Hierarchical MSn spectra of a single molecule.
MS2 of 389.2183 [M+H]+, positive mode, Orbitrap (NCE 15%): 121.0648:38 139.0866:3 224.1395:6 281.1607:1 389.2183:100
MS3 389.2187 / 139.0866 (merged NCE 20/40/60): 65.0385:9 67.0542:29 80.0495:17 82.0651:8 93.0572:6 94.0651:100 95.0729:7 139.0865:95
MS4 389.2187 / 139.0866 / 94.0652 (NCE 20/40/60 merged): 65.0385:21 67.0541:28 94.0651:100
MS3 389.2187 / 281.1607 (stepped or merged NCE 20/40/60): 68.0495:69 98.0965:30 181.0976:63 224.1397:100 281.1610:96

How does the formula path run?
C20H29N4O4+, minus C13H18N2O3 gives C7H11N2O+, minus CH3NO gives C6H8N+
C20H29N4O4+, minus C7H8O gives C13H21N4O3+
1. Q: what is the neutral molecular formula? C20H28N4O4
2. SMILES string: COc1ccc(CNC(=O)CN2CCC(N3C(=O)OC4CNCC43)CC2)cc1
